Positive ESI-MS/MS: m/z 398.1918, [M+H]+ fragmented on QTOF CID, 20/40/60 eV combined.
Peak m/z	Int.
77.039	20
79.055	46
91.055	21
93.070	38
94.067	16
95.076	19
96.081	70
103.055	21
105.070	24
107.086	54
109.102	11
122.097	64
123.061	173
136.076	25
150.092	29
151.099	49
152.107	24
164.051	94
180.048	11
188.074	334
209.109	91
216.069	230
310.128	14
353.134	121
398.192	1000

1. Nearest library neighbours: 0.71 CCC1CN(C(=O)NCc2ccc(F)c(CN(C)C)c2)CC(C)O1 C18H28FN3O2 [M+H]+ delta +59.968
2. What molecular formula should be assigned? C19H28FN3O3S
3. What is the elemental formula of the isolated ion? C19H29FN3O3S+
4. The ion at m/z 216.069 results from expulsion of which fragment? C10H15FN2
5. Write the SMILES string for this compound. CN(C)Cc1cc(CNC(=O)N2CCCC3(CCS(=O)(=O)C3)C2)ccc1F
